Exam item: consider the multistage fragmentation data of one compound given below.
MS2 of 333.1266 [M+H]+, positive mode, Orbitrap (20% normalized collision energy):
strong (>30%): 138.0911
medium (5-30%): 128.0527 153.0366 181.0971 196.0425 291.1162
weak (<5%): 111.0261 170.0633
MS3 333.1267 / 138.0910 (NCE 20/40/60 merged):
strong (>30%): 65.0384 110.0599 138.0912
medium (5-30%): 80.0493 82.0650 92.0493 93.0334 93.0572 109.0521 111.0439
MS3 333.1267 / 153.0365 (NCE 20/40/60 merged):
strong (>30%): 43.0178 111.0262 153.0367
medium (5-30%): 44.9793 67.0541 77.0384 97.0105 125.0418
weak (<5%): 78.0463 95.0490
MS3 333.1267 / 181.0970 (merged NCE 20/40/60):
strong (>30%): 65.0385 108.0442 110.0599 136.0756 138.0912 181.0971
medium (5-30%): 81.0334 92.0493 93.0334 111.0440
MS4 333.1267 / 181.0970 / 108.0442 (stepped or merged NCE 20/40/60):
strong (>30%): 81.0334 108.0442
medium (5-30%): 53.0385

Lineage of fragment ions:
C17H21N2O3S+, minus C9H9NO2S gives C8H12NO+
C17H21N2O3S+, minus C9H12N2O2 gives C8H9OS+
C17H21N2O3S+, minus C8H8OS gives C9H13N2O2+, minus C3H7NO gives C6H6NO+
formula: C17H20N2O3S
smiles: CCOc1ccc(NC(=O)NCCc2ccc(C(C)=O)s2)cc1
